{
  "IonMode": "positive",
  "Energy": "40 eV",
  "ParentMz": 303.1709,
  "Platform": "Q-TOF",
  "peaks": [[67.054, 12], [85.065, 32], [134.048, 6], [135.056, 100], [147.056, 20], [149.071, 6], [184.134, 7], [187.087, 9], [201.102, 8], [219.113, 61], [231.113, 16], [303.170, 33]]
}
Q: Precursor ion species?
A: [M+H]+
Q: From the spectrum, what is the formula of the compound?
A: C17H22N2O3
Q: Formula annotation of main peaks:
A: 231.113 C13H15N2O2+, 219.113 C12H15N2O2+, 201.102 C12H13N2O+, 187.087 C11H11N2O+, 147.056 C8H7N2O+, 135.056 C7H7N2O+, 85.065 C5H9O+, 67.054 C5H7+
Q: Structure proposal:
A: c1ccc2oc(N(CC3CCCO3)CC3CCCO3)nc2c1
